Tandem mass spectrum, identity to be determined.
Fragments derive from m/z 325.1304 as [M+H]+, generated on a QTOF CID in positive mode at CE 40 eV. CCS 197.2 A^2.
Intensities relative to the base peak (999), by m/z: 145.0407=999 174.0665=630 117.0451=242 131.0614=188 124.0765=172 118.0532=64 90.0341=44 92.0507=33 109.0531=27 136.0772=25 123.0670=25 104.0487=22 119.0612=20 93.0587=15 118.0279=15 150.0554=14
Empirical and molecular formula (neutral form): C17H16N4O3. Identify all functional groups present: amide; methoxy; benzene ring; pyrazole. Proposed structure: COc1cccc(NC(=O)CNC(=O)c2ccc3[nH]ncc3c2)c1.
